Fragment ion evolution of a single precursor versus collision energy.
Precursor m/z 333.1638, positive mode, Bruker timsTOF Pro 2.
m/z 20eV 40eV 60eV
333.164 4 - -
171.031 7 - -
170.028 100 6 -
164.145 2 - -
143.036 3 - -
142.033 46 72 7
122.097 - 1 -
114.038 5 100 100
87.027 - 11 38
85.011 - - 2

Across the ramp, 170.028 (C7H8NO2S+) is the base peak at the low end and 114.038 (C5H8NS+) at the high end.
Which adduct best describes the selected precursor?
[M+H]+
Which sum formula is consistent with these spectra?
C18H24N2O2S
Which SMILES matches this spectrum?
Cc1ccc(C)c(N(C(=O)Cn2c(C)c(C)sc2=O)C(C)C)c1
Library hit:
2-(4,5-dimethyl-2-oxo-2,3-dihydro-1,3-thiazol-3-yl)-N-(2,5-dimethylphenyl)-N-(propan-2-yl)acetamide
